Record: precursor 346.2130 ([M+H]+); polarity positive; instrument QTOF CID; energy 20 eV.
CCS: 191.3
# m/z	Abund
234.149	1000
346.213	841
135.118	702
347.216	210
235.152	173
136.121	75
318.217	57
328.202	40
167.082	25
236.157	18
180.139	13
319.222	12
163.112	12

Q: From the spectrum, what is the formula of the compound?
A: C19H27N3O3
Q: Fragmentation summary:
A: 318.217 C18H28N3O2+, 234.149 C14H20NO2+, 135.118 C10H15+
Q: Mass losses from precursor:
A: CO (carbon monoxide) to 318.217
Q: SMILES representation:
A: Cc1noc(C)c1NC(=O)CCNC(=O)C12CC3CC(CC(C3)C1)C2
Q: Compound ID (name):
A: 3-[(adamantan-1-yl)formamido]-N-(3,5-dimethyl-1,2-oxazol-4-yl)propanamide
